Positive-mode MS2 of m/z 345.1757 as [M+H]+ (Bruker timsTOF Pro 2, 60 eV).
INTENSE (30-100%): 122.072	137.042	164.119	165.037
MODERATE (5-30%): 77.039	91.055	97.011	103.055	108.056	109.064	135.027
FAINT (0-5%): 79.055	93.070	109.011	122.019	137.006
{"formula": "C18H24N4OS", "smiles": "O=C(NCCc1nnc2n1CCCCC2)c1csc2c1CCCC2"}
